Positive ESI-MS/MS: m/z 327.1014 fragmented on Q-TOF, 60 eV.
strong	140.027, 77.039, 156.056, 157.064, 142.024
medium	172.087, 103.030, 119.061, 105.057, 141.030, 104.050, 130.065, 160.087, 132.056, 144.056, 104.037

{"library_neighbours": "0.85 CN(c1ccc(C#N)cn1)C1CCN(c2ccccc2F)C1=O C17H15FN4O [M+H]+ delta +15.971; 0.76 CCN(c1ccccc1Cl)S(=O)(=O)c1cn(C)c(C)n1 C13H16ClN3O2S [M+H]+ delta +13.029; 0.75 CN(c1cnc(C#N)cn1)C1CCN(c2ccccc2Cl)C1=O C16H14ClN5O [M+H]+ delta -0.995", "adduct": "[M+H]+", "candidate_formulas": "C17H15ClN4O (+2.1 ppm), C13H20ClFO6 (+2.7 ppm), C10H14N8O3S (+9.7 ppm); 75 CHNOPSFCl formulas within 10 ppm", "formula": "C17H15ClN4O", "precursor_ion": "C17H16ClN4O+", "fragments": "172.087 C10H10N3+; 156.056 C9H6N3+; 140.027 C7H7ClN+; 119.061 C7H7N2+; 105.057 C7H7N+; 104.050 C7H6N+; 103.030 C6H3N2+; 77.039 C6H5+", "groups": "lactam; nitrile; benzene ring; pyridine; aryl chloride", "smiles": "CN(c1ccc(C#N)cn1)C1CCN(c2ccccc2Cl)C1=O"}
